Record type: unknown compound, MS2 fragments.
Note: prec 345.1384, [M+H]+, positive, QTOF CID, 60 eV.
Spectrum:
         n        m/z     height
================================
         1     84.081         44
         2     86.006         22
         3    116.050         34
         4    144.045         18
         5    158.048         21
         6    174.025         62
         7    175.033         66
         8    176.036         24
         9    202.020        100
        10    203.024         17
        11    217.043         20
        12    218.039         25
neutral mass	344.1307
precursor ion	C17H21N4O2S+
fragments	202.020 C10H6N2OS+; 175.033 C9H7N2S+; 174.025 C9H6N2S+
formula	C17H20N4O2S
rdbe	10
groups	amide; lactam; thioether; benzene ring; imidazole
smiles	CSc1ncc(C(=O)NC2CCCCNC2=O)n1-c1ccccc1
